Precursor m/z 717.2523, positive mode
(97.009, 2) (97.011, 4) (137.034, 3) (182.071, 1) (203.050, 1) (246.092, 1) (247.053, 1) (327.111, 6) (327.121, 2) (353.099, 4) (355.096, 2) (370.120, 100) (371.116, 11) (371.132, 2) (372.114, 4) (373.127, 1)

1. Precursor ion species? [2M+Na]+
2. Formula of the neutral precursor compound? C17H21N3O3S
3. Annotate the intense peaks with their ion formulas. 370.120 C17H21N3NaO3S+
4. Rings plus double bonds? 9
5. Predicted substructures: amide, imide, tertiary amine, urea, benzene ring, thiophene
6. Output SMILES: c1cc(CN(C)CCC(=O)NC(N)=O)ccc1OCc1cccs1
7. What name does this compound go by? {3-[methyl({4-[(thiophen-2-yl)methoxy]phenyl}methyl)amino]propanoyl}urea
8. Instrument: Bruker timsTOF Pro 2
9. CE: 20/40/60 eV combined
10. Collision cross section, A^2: 262.4
